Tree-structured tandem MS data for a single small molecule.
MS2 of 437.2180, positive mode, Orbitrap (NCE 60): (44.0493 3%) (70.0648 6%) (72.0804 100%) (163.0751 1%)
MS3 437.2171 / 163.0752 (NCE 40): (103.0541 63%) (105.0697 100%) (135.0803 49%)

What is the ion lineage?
C24H29N4O4+, minus C14H18N4O2 gives C10H11O2+
ADDUCT	[M+H]+
FORMULA	C24H28N4O4
SMILES	COc1ccc2c(c1)CC(C(=O)Nc1ccc(-c3cn[nH]c3)cc1OCCN(C)C)CO2
NAME	chroman 1
